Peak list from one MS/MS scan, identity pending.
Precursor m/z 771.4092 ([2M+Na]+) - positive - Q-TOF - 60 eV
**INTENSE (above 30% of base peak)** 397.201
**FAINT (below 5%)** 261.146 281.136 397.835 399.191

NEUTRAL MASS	374.2107
PRECURSOR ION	C46H52N8NaO2+
FRAGMENTS	397.201 C23H26N4NaO+; 281.136 C14H18N4NaO+
FORMULA	C23H26N4O
RDBE	13
GROUPS	urea; benzene ring; pyrazole
SMILES	CCn1cc(NC(=O)N(Cc2ccc(C)cc2)C2CCc3ccccc32)cn1
